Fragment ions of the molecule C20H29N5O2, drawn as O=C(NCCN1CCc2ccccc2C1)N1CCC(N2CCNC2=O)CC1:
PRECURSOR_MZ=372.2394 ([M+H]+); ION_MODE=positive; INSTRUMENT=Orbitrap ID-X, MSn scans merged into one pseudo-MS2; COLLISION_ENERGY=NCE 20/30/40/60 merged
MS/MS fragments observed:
M/Z | I(rel) (%) | label
:-: | :-: | :-:
42.0338 | 8 | C2H4N+
55.0542 | 24 | C4H7+
56.0494 | 28 | C3H6N+
65.0385 | 3 | C5H5+
70.0286 | 13 | C3H4NO+
71.0602 | 4 | C3H7N2+
72.0806 | 3 | C4H10N+
84.0807 | 48 | C5H10N+
91.0541 | 7 | C7H7+
99.0552 | 68 | C4H7N2O+
105.0697 | 3 | C8H9+
117.0697 | 3 | C9H9+
119.0854 | 10 | C9H11+
125.0708 | 8 | C6H9N2O+
133.0885 | 4 | C9H11N+
153.1021 | 7 | C8H13N2O+
160.1119 | 2 | C11H14N+
170.1288 | 82 | C8H16N3O+
203.1178 | 100 | C12H15N2O+
239.1503 | 14 | C11H19N4O2+
